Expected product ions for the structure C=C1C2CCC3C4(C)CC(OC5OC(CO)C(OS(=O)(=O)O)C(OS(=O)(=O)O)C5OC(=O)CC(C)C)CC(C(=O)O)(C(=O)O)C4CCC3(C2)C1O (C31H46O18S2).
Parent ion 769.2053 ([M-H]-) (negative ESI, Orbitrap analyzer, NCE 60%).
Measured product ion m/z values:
SMALL (≤ 5 %):
180.9810
MEDIUM (5–30 %):
627.2493, 525.1805, 301.1804, 241.0019, 101.0605, 79.9570
LARGE (> 30 %):
96.9598
